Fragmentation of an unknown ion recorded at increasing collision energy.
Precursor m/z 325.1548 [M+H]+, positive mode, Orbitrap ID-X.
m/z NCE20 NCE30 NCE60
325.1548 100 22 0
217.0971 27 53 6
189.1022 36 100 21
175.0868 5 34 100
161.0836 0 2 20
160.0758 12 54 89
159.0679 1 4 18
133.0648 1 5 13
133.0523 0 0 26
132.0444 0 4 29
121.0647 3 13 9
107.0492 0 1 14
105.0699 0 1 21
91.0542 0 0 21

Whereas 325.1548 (C19H21N2O3+) is the most intense fragment under gentle conditions, 175.0868 (C10H11N2O+) prevails under harsh ones.
Question: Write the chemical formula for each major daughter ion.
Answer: 217.0971 C12H13N2O2+; 189.1022 C11H13N2O+; 175.0868 C10H11N2O+; 161.0836 C10H11NO+; 160.0758 C10H10NO+; 159.0679 C10H9NO+; 133.0648 C9H9O+; 133.0523 C8H7NO+
Question: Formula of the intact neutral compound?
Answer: C19H20N2O3
Question: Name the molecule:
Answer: N'-(8-methyl-2,3-dihydro-4H-chromen-4-ylidene)-2-(4-methylphenoxy)acetohydrazide
Question: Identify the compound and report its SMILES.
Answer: Cc1ccc(OCC(=O)NN=C2CCOc3c(C)cccc32)cc1
